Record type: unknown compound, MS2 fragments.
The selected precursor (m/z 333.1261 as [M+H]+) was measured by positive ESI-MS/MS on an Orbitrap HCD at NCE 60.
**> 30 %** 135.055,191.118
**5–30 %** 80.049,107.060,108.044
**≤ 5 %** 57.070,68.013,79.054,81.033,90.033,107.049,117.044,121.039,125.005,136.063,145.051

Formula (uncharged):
C17H20N2O3S
Which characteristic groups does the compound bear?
sulfonamide; benzene ring
Which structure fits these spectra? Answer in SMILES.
CCCCOc1ccc(C=NNS(=O)(=O)c2ccccc2)cc1
